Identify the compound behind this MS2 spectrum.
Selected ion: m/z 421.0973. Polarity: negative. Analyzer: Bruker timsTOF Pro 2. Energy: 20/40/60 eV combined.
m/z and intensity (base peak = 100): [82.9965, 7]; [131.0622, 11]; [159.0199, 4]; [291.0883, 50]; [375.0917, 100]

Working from [M+HCOO]-: M = 421.0973 - 44.9982 = 376.0991 Da.
Accurate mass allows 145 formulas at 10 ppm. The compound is C20H16N4O2S (-0.8 ppm, 15 rings plus double bonds).
Which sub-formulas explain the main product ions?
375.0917 C20H15N4O2S-, loss of formic acid from the adduct (CH2O2)
291.0883 C16H11N4O2-, loss of C5H6O2S
159.0199 C8H3N2O2-, loss of C13H14N2O2S
131.0622 C8H7N2-, loss of C13H10N2O4S
82.9965 C4H3S-, loss of C17H14N4O4
Likely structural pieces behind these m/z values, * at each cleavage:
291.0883 *C(=O)Nc1cccc(NC(=O)c2cn3ccc(C)cc3n2)c1
159.0199 *C(=O)Nc1cccc(NC(*)=O)c1
131.0622 *c1cn2ccc(C)cc2n1
82.9965 *c1cccs1
We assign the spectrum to 7-methyl-N-[3-(thiophene-2-amido)phenyl]imidazo[1,2-a]pyridine-2-carboxamide, formula C20H16N4O2S, SMILES Cc1ccn2cc(C(=O)Nc3cccc(NC(=O)c4cccs4)c3)nc2c1.
